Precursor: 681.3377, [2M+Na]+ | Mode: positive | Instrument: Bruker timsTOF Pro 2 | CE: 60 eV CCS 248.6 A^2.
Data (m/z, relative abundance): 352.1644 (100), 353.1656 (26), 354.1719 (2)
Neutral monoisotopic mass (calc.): 329.1739
Q: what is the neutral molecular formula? C18H23N3O3
